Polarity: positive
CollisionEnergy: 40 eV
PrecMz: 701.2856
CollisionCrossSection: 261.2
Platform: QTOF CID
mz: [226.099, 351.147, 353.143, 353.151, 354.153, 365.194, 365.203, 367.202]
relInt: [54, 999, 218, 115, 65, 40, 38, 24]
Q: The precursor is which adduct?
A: [2M+H]+
Q: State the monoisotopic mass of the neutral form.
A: 350.1397
Q: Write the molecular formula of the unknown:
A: C18H23ClN2O3
Q: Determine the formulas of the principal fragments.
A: 351.147 C18H24ClN2O3+; 226.099 C12H17ClNO+
Q: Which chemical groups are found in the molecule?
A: amide; lactam; benzene ring; aryl chloride
Q: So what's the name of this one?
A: (2R)-N-{[4-(4-chlorophenyl)oxan-4-yl]methyl}-6-oxopiperidine-2-carboxamide
Q: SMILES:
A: O=C1CCCC(C(=O)NCC2(c3ccc(Cl)cc3)CCOCC2)N1
